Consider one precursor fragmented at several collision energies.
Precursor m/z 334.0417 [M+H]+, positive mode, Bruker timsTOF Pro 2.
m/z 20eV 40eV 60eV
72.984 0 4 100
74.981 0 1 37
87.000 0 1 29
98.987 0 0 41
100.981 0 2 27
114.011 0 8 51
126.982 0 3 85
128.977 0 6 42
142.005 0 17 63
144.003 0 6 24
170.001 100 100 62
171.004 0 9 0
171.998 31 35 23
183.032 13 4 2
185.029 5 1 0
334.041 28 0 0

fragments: 183.032 C8H8ClN2O+; 170.001 C7H5ClNO2+; 142.005 C6H5ClNO+; 126.982 C5H2ClNO+; 114.011 C5H5ClN+; 98.987 C4H2ClN+
formula: C15H12ClN3O2S
smiles: c1(Cl)cc(C(=O)N(C)c2nc3ccccc3s2)cnc1OC
